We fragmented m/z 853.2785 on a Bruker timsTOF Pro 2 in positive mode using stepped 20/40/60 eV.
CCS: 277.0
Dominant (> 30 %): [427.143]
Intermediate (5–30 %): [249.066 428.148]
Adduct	[2M+H]+
Formula	C21H22N4O4S
Rdbe	13
Smiles	CS(=O)(=O)N1CCCN(C(=O)c2ccc(-n3cnc4ccccc4c3=O)cc2)CC1
Name	3-[4-(4-methanesulfonyl-1,4-diazepane-1-carbonyl)phenyl]-3,4-dihydroquinazolin-4-one
